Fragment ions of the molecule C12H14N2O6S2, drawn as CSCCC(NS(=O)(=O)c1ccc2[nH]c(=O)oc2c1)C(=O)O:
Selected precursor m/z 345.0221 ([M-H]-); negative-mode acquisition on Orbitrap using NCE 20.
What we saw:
46.9955; 98 "CH3S-" / 63.9619; 27 "O2S-" / 64.9695; 1000 "HO2S-" / 110.9571; 340 / 117.9958; 148 "C3H4NO2S-" / 134.0237; 463 "C7H4NO2-" / 165.9988; 481 "C4H8NO2S2-" / 181.9938; 33 "C4H8NO3S2-" / 197.9851; 330 "C7H4NO4S-" / 209.9885; 917 "C5H8NO4S2-" / 212.9960; 62 "C7H5N2O4S-" / 345.0198; 427 "C12H13N2O6S2-"
